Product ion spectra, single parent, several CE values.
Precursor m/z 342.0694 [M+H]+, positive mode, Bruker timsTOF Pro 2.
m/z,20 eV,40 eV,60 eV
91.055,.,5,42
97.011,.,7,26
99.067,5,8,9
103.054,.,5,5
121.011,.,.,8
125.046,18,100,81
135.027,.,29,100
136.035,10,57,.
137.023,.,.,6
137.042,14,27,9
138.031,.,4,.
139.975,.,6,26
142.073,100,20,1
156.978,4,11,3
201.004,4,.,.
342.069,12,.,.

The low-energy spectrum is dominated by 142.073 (C4H8N5O+), the high-energy spectrum by 135.027 (C8H7S+).
- Which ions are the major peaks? 156.978 C6H5OS2+, 142.073 C4H8N5O+, 139.975 C6H4S2+, 137.042 C8H9S+, 136.035 C8H8S+, 135.027 C8H7S+, 125.046 C4H5N4O+, 97.011 C5H5S+
- What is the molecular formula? C12H15N5O3S2
- Please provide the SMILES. CC1CC(NC(=O)Nc2cn(C)nn2)c2ccsc2S1(=O)=O
